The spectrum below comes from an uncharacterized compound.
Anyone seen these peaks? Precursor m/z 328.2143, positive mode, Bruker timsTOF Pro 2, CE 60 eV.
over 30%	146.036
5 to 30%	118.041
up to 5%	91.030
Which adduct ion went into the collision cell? [M+H]+
Which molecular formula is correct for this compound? C18H25N5O
List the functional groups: amide; tertiary amine; piperidine; pyrrolidine; pyrazole; pyrimidine
Give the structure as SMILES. CC1CCC(C)N1C1CCCN(C(=O)c2cnn3cccnc23)C1
